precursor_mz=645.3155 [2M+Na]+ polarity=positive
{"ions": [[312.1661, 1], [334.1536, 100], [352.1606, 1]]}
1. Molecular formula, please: C18H21N3O2
2. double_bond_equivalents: 10
3. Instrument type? Bruker timsTOF Pro 2
4. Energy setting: 40 eV
5. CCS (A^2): 264.4
